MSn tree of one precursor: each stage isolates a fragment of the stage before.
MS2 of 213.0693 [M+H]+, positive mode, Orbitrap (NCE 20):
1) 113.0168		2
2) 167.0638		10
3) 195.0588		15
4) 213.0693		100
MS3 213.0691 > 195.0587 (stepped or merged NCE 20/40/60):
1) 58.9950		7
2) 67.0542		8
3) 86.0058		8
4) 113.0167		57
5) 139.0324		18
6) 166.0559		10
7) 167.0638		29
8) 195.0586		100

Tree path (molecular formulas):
C9H13N2O2S+ -(H2O)-> C9H11N2OS+
Give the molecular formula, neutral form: C9H12N2O2S
Best-matching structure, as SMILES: O=C(O)C1CCN(c2nccs2)CC1
